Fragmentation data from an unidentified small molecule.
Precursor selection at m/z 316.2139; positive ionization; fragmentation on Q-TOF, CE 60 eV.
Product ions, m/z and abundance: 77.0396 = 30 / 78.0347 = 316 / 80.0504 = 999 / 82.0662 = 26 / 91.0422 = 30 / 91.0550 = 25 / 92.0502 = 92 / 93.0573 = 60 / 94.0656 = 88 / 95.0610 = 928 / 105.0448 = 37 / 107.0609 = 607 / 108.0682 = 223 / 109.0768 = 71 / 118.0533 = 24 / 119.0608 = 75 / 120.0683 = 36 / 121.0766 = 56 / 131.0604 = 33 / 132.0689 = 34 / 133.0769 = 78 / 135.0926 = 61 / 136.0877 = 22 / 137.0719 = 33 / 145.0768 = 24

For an [M+H]+ ion, the uncharged species has mass 316.2139 - 1.0073 = 315.2066 Da.
Considering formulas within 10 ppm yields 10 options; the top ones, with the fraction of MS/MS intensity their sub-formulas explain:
C14H26FN5O2 -1.4 ppm, 94%
C17H25N5O +2.3 ppm, 100%
C15H30N3O2P -3.0 ppm, 94%
C14H29N5OS -8.4 ppm, 92%
C17H25N5O is favoured by the fragmentation data (+2.3 ppm; RDBE 8).
Diagnostic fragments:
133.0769 C8H9N2+, loss of C9H17N3O
119.0608 C7H7N2+, loss of C10H19N3O
108.0682 C6H8N2+, loss of C11H18N3O
107.0609 C6H7N2+, loss of C11H19N3O
95.0610 C5H7N2+, loss of C12H19N3O
94.0656 C6H8N+, loss of C11H18N4O
92.0502 C6H6N+, loss of C11H20N4O
80.0504 C5H6N+, loss of C12H20N4O
78.0347 C5H4N+, loss of C12H22N4O
Which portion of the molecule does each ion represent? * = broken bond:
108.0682 *Cc1ccnc(N)c1
107.0609 *Cc1ccnc(N)c1
95.0610 *c1ccnc(N)c1
94.0656 *Cc1ccnc(*)c1
Confirmed: CCOCC1CN(Cc2ccnc(N)c2)CC1c1cnn(C)c1 (C17H25N5O).
